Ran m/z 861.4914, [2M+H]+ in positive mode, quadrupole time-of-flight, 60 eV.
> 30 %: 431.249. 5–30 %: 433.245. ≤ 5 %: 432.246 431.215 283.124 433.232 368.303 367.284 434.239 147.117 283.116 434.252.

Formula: C23H34N4O2S
Name: 1-(2,3,4,5,6-pentamethylbenzenesulfonyl)-3-{5H,6H,7H,8H,9H-[1,2,4]triazolo[4,3-a]azepin-3-yl}piperidine
Smiles: Cc1c(C)c(C)c(S(=O)(=O)N2CCCC(c3nnc4n3CCCCC4)C2)c(C)c1C
